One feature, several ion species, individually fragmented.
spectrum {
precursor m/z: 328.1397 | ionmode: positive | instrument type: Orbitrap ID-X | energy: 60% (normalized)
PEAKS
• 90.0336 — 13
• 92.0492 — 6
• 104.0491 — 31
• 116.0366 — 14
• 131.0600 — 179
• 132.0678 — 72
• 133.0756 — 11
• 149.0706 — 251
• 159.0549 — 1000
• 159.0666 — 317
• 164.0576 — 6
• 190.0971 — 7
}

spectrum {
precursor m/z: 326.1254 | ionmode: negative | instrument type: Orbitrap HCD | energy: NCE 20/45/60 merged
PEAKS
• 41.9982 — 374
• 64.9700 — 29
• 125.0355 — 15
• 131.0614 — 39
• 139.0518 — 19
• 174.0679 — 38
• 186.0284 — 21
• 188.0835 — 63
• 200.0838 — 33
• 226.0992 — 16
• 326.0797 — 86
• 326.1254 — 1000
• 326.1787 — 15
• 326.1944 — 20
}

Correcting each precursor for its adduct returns 327.1324 from 328.1397 as [M+H]+; 327.1327 from 326.1254 as [M-H]-.
FORMULA: C16H17N5O3
FRAGMENTS: from the [M+H]+ precursor, 159.0549 C9H7N2O+; 132.0678 C8H8N2+; 131.0600 C8H7N2+
SMILES: N1(C)C(=O)NC2(CCN(C(=O)c3ccc4c(c3)ncn4C)C2)C1=O
